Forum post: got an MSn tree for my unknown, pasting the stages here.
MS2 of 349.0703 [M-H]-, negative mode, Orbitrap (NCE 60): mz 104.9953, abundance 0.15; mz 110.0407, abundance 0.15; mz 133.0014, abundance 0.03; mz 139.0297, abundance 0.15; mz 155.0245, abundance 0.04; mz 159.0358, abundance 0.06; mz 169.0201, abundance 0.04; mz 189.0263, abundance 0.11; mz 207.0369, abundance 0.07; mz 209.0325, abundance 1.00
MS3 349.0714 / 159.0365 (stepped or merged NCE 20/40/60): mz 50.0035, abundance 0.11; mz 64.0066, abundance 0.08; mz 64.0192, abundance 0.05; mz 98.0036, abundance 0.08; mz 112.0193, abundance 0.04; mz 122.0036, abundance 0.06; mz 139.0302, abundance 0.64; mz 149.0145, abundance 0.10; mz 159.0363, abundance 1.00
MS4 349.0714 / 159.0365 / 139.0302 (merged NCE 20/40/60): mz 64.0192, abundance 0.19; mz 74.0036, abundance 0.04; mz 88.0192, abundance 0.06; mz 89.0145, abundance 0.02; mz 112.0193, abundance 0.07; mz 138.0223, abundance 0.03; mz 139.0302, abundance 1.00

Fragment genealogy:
C16H9F4N4O-, minus C7H5F3N2O gives C9H4FN2-, minus FH gives C9H3N2-
FORMULA	C16H10F4N4O
SMILES	O=C(Nc1ccncc1)c1cnn(-c2ccccc2F)c1C(F)(F)F
